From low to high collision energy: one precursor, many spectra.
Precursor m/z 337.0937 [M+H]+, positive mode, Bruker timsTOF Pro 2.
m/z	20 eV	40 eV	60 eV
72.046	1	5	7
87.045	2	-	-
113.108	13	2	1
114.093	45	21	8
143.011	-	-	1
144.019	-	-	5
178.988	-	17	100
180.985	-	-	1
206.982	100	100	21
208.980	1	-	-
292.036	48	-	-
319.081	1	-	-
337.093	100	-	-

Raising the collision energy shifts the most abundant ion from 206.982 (C8H3ClF3O+) to 178.988 (C7H3ClF3+).
1. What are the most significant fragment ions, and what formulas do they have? 292.036 C12H10ClF3NO2+; 206.982 C8H3ClF3O+; 178.988 C7H3ClF3+; 114.093 C6H12NO+; 113.108 C6H13N2+
2. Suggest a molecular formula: C14H16ClF3N2O2
3. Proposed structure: CN(C)C(=O)CCCNC(=O)c1cc(Cl)cc(C(F)(F)F)c1
